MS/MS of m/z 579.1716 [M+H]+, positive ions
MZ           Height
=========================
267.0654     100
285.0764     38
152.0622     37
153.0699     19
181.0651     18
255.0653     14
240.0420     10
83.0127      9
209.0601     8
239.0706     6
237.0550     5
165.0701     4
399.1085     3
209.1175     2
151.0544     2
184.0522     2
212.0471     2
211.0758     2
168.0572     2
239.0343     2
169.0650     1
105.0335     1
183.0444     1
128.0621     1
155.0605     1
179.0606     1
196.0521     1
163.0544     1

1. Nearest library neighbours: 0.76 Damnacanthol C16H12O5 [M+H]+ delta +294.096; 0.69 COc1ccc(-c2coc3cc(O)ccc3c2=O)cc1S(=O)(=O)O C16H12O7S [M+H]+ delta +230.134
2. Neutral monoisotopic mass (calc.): 578.1636
3. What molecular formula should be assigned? C27H30O14
4. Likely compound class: Benzenoids > Anthracenes > Anthraquinones
5. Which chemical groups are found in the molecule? ketone, alcohol, methoxy, glycoside, benzene ring
6. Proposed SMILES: COc1c(CO)c(OC2OC(COC3OCC(O)C(O)C3O)C(O)C(O)C2O)cc2c1C(=O)c1ccccc1C2=O
7. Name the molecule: damnacanthol-3-O-beta-primeveroside
8. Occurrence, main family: Rubiaceae
9. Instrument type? Orbitrap ID-X, MSn scans merged into one pseudo-MS2
10. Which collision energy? merged NCE 15/20/40/60
